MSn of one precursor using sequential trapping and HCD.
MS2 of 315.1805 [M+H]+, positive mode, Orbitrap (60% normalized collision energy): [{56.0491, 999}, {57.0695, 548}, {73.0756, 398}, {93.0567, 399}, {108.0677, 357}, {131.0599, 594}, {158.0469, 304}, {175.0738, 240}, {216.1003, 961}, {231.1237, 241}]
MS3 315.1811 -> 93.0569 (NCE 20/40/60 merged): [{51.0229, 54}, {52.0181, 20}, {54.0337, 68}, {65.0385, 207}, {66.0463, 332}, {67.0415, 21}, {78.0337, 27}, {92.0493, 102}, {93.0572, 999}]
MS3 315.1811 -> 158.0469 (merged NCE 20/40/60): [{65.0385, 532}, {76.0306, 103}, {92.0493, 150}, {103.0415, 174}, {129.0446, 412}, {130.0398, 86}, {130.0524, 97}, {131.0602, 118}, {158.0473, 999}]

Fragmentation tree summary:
C17H23N4O2+ -(C11H16N3O2)-> C6H7N+
Based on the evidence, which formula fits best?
C17H22N4O2
Best-matching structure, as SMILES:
c1c(Nc2ccc(NC(=O)CC(C)C)cc2)nc(C)nc1OC
